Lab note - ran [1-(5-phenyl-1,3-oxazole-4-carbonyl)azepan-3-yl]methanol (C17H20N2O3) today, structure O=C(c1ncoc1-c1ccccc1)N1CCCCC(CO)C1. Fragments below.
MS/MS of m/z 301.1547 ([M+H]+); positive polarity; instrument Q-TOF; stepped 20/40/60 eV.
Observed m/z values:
77.039 14 C6H5+
89.039 27
95.086 2 C7H11+
105.034 34 C7H5O+
112.113 12 C7H14N+
116.050 85 C8H6N+
144.046 48 C9H6NO+
172.040 100 C10H6NO2+
283.144 16 C17H19N2O2+
301.155 95 C17H21N2O3+
Ion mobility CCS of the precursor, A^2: 166.9
